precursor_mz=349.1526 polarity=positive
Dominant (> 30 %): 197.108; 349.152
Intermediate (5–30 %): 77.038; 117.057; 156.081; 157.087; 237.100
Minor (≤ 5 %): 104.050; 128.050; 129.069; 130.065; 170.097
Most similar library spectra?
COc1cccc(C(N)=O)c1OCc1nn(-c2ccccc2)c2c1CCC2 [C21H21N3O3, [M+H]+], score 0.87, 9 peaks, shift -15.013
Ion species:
[M+Na]+
Neutral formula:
C19H22N2O3
Q: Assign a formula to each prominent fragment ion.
237.100 C13H14N2NaO+; 197.108 C13H13N2+; 77.038 C6H5+
How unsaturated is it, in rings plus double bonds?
10
Structure, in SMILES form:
O=C(OCc1nn(-c2ccccc2)c2c1CCC2)C1(O)CCCC1
Instrument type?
Bruker timsTOF Pro 2
Which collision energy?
20/40/60 eV combined
Collision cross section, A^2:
189.3
